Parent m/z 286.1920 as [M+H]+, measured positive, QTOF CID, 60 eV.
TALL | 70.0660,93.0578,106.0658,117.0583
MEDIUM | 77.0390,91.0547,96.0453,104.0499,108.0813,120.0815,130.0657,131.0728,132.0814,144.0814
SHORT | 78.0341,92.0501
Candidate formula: C17H23N3O. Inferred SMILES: CN(c1ccccc1)C1CCN(C(=O)CC(C)(C)C#N)C1.
